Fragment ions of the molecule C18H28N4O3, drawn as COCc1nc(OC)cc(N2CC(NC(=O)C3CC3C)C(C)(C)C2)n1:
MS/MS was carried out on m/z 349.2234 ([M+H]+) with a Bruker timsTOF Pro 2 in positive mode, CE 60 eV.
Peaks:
++ (5 to 30%): m/z 83.050 [C5H7O+] / 96.081 [C6H10N+] / 106.066 [C7H8N+] / 133.076 [C8H9N2+] / 188.082 [C10H10N3O+] / 202.098 [C11H12N3O+]
+++ (over 30%): m/z 174.103 [C10H12N3+] / 203.106
Ion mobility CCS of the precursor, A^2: 193.1
